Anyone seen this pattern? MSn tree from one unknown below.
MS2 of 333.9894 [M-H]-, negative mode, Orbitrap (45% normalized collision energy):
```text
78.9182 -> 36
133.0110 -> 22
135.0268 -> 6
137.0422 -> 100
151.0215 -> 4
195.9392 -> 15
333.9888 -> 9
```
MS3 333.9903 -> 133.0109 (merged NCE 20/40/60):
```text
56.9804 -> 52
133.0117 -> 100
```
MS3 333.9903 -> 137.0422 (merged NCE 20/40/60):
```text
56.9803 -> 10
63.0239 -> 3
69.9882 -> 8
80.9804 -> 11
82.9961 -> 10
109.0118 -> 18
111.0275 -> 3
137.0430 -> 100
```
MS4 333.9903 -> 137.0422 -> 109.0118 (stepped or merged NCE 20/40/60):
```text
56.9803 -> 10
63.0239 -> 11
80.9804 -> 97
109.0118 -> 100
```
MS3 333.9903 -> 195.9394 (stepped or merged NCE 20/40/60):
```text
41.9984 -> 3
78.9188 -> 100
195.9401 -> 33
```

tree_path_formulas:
C15H13BrNOS- -(C7H8BrNO)-> C8H5S-
C15H13BrNOS- -(C7H4BrNO)-> C8H9S- -(C2H4)-> C6H5S-
C15H13BrNOS- -(C8H10S)-> C7H3BrNO-
From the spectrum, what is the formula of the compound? C15H14BrNOS. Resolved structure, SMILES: O=C(Nc1ccc(Br)cc1)c1cc2c(s1)CCCC2. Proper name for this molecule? N-(4-bromophenyl)-4,5,6,7-tetrahydro-1-benzothiophene-2-carboxamide.
